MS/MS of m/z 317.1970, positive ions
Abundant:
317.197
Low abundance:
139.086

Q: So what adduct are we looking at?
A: [M+H]+
Q: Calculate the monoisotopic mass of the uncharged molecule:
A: 316.1899
Q: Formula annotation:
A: C17H24N4O2
Q: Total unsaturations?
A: 8
Q: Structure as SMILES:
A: CN(C)c1ccnc(C(=O)N2CCC(N3CCCC3=O)CC2)c1
Q: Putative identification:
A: 1-{1-[4-(dimethylamino)pyridine-2-carbonyl]piperidin-4-yl}pyrrolidin-2-one
Q: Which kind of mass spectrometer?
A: Orbitrap ID-X
Q: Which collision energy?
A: NCE 20%
